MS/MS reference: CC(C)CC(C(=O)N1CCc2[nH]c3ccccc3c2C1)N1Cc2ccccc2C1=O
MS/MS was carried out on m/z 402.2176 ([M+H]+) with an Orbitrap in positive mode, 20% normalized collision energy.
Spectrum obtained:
peak_mz      Int.         assignment
156.081      46           C11H10N+
158.096      2            C11H12N+
202.123      100          C13H16NO+
230.118      60           C14H16NO2+
247.144      10           C14H19N2O2+
402.218      5            C25H28N3O2+
